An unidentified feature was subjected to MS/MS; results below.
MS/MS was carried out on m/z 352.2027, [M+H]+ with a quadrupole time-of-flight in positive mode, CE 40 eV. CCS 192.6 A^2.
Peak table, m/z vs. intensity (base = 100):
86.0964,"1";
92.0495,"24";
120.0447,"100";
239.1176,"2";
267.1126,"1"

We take [M+H]+, so the intact neutral weighs 352.2027 - 1.0073 = 351.1954 Da.
Elemental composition C21H25N3O2 (+2.1 ppm, RDBE 11), picked from 32 formulas within 10 ppm.
The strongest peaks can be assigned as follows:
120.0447 C7H6NO+, loss of C14H20N2O
92.0495 C6H6N+, loss of C15H20N2O2
Matched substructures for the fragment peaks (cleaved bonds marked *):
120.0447 *C(=O)c1ccc(C)nc1
92.0495 *c1ccc(C)nc1
Spectrum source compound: Cc1ccc(N(CC(=O)N2CCCCC2)C(=O)c2ccc(C)nc2)cc1, C21H25N3O2.
